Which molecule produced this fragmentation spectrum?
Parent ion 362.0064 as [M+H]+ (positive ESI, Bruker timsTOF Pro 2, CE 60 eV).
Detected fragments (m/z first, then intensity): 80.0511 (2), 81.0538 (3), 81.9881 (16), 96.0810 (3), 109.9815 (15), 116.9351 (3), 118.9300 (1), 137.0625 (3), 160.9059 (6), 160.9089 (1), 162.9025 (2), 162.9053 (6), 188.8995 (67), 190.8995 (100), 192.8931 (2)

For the [M+H]+ case the neutral comes to 362.0064 - 1.0073 = 360.9991 Da.
Elemental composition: C13H16BrNO4S, +2.2 ppm, RDBE 6.
Annotated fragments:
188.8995 C5H2BrOS+, loss of C8H15NO3
160.9059 C4H2BrS+, loss of C9H15NO4
109.9815 C5H2OS+, loss of C8H15BrNO3
96.0810 C6H10N+, loss of C7H7BrO4S
81.9881 C4H2S+, loss of C9H15BrNO4
Substructure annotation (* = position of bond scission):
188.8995 *C(=O)c1sccc1Br
160.9059 *c1sccc1Br
109.9815 *C(=O)c1sccc1*
81.9881 *c1ccsc1*
Solution: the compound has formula C13H16BrNO4S and SMILES O=C(O)CCN(CC1CCCO1)C(=O)c1sccc1Br.
